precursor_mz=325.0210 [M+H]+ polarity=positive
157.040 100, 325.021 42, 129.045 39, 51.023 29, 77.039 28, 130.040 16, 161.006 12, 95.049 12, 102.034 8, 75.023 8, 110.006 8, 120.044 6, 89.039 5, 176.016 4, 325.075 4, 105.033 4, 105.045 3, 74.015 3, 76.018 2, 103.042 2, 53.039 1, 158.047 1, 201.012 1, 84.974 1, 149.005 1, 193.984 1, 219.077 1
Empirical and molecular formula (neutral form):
C15H8N4OS2
What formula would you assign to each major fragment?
89.039 C7H5+; 77.039 C6H5+
Peaks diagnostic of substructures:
77.039 = phenyl
Compound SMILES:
c1csc(-c2nnc3sc(-c4cc5ccccc5o4)nn23)c1
Instrument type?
Orbitrap ID-X, MSn scans merged into one pseudo-MS2
Collision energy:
stepped or merged NCE 20/40/45/60
